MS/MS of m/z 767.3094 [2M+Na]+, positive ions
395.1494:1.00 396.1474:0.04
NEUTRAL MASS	372.1598
FORMULA	C19H21FN4O3
INSTRUMENT	Bruker timsTOF Pro 2
COLLISION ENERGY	60 eV
CCS	287.2
